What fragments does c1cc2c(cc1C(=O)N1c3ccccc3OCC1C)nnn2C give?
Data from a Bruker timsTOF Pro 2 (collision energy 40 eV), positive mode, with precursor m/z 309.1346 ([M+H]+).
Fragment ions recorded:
ProductMz: 104.0490,105.0350,132.0462,133.0624,232.0889,275.1090
norm. int.: 46.1,35.6,100.0,36.0,3.7,7.0
label: C7H6N+,C7H5O+,C8H6NO+,-,-,C17H13N3O+
